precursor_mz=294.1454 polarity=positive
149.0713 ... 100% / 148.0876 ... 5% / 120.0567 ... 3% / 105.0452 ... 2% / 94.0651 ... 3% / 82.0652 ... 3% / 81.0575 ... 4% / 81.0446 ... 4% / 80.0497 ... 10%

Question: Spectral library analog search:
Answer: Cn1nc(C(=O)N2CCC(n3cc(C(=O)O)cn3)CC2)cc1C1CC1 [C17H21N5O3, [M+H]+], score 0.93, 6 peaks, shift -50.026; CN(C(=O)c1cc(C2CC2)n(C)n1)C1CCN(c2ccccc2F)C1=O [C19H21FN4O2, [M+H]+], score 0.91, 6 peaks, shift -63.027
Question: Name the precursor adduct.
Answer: [M+H]+
Question: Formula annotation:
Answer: C14H19N3O4
Question: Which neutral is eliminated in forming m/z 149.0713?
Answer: C6H11NO3
Question: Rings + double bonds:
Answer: 7
Question: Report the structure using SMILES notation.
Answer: Cn1nc(C(=O)NC2(CC(=O)O)CCOC2)cc1C1CC1
Question: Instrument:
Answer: Bruker timsTOF Pro 2
Question: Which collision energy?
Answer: 60 eV
Question: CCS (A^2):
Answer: 168.0
